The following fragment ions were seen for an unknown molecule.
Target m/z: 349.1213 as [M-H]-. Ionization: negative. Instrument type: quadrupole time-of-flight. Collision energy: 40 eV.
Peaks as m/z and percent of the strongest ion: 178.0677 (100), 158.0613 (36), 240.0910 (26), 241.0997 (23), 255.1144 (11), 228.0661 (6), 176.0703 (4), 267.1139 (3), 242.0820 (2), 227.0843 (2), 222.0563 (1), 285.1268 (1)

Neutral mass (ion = [M-H]-): 349.1213 + 1.0073 = 350.1286 Da.
With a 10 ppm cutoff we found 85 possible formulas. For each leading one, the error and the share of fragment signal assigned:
C10H19FN8O3S +0.3 ppm, 100%
C11H23N6O3PS -1.2 ppm, 100%
C17H19FN2O5 +2.2 ppm, 99%
C10H17ClF2N10 -2.4 ppm, 100%
C13H18N8O2S +3.5 ppm, 100%
Equally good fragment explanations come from C17H19FN2O5 and C10H17ClF2N10. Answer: C17H19FN2O5, with +2.2 ppm error and RDBE 9.
Fragment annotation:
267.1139 C16H15N2O2-, loss of CH3FO3
255.1144 C15H15N2O2-, loss of C2H3FO3
241.0997 C11H14FN2O3-, loss of C6H4O2
228.0661 C13H10NO3-, loss of C4H8FNO2
178.0677 C10H9FNO-, loss of C7H9NO4
176.0703 C10H10NO2-, loss of C7H8FNO3
158.0613 C10H8NO-, loss of C7H10FNO4
Structure: O=C(O)CC1CN(C(=O)c2cc(N3CCCC3=O)ccc2F)CCO1 (C17H19FN2O5).
